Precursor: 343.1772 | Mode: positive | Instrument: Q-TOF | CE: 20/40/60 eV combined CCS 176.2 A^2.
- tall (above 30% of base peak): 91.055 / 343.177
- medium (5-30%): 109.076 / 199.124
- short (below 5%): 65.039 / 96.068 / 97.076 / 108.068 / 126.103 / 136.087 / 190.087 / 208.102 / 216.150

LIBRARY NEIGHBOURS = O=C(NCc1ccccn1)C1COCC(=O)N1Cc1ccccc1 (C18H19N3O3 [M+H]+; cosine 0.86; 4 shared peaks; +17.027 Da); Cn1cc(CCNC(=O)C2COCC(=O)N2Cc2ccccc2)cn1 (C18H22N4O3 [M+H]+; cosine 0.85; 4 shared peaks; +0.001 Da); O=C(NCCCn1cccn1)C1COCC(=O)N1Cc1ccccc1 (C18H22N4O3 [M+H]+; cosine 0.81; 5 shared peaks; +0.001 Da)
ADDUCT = [M+H]+
NEUTRAL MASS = 342.1692
CANDIDATE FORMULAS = C10H24ClFN8O2 (+1.3 ppm), C18H22N4O3 (+2.1 ppm), C15H32ClO4P (-8.0 ppm), C16H21F3N4O (+9.3 ppm); 47 CHNOPSFCl formulas within 10 ppm
FORMULA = C18H22N4O3
FRAGMENTS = 199.124 C13H15N2+; 109.076 C6H9N2+; 91.055 C7H7+
DIAGNOSTIC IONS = 91.055 = benzyl/tropylium
SMILES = Cn1ccnc1CCNC(=O)C1COCC(=O)N1Cc1ccccc1
NAME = 4-benzyl-N-[2-(1-methyl-1H-imidazol-2-yl)ethyl]-5-oxomorpholine-3-carboxamide
